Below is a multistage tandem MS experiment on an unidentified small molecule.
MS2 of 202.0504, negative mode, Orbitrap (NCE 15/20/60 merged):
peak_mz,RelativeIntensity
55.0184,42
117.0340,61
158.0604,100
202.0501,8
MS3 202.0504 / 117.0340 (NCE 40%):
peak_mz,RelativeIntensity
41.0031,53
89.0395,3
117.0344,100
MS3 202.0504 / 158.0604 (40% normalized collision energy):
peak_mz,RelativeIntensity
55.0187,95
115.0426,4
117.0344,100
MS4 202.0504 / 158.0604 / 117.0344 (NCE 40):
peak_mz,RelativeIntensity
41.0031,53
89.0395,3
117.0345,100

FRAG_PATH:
C11H8NO3-, minus CO2 gives C10H8NO-, minus C2H3N gives C8H5O-
ADDUCT	[M-H]-
FORMULA	C11H9NO3
SMILES	O=C(O)c1oc(-c2ccccc2)nc1C
